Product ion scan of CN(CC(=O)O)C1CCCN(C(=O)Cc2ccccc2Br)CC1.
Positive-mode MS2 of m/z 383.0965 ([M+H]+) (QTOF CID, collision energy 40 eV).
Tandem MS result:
mz,intensity
98.0970,100
168.9650,19
294.0498,11
Collision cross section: 173.7
